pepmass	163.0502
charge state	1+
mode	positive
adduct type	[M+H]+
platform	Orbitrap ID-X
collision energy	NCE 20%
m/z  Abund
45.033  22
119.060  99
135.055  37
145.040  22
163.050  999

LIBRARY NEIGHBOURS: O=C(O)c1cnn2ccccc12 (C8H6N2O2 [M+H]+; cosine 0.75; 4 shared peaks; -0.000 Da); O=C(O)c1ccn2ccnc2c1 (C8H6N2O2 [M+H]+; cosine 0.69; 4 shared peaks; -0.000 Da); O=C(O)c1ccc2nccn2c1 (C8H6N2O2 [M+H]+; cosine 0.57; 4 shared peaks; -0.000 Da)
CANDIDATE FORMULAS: C8H6N2O2 (0.0 ppm)
FORMULA: C8H6N2O2
FRAGMENTS: 135.055 C7H7N2O+; 119.060 C7H7N2+
SMILES: O=C(O)c1cnc2[nH]ccc2c1
